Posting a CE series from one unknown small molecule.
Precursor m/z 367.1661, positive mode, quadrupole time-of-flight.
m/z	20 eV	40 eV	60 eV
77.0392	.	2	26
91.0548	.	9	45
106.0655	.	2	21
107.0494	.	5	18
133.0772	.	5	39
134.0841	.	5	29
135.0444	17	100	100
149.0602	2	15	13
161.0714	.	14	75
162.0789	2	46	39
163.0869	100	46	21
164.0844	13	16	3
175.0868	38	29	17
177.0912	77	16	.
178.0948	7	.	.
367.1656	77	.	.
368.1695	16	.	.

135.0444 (C8H7O2+) becomes the base peak at high energy, while 163.0869 (C9H11N2O+) holds that role at low energy.
Adduct: [M+H]+
Formula: C21H22N2O4
Smiles: CC1(C)Cc2cccc(OCC(=O)Nc3ccc4c(c3)NC(=O)CC4)c2O1
